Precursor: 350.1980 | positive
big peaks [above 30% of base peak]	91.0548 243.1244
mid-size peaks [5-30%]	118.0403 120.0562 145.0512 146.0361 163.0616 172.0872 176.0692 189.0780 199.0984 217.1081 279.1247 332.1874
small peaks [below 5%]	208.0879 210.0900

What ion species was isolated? [M+H]+
Formula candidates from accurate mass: C20H23N5O (+1.3 ppm), C12H24F5N5O (+1.8 ppm), C17H24FN5O2 (-1.9 ppm); 30 CHNOPSFCl formulas within 10 ppm
Molecular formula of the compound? C20H23N5O
Main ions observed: 243.1244 C13H15N4O+; 189.0780 C9H9N4O+; 91.0548 C7H7+
Key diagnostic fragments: 91.0548 = benzyl/tropylium
Annotated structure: CC1(C)CN(C(=O)c2nccn3ccnc23)CCN1Cc1ccccc1
MS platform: Bruker timsTOF Pro 2
Which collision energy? 40 eV
CCS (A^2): 177.8
